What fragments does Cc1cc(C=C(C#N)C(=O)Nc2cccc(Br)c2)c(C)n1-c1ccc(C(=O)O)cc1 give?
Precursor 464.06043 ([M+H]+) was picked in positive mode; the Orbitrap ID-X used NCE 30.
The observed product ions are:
#Ion m/z;height
265.09778;8
293.09302;100
